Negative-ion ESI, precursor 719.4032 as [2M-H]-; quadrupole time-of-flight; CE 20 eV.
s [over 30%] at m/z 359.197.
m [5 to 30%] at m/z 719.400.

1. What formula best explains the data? C20H28N2O4
